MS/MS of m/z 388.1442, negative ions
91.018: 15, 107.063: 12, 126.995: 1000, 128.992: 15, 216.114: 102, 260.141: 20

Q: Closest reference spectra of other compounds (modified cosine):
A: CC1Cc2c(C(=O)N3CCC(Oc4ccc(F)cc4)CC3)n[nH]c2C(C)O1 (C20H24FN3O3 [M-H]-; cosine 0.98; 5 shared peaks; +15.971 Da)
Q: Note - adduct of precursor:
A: [M-H]-
Q: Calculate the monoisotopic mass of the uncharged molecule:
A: 389.1506
Q: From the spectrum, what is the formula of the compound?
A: C20H24ClN3O3
Q: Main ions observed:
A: 216.114 C12H14N3O-, 126.995 C6H4ClO-
Q: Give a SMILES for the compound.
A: CC1Cc2c(C(=O)N3CCC(Oc4ccccc4Cl)CC3)n[nH]c2C(C)O1
Q: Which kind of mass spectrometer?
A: Bruker timsTOF Pro 2
Q: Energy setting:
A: 40 eV
Q: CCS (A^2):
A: 214.0
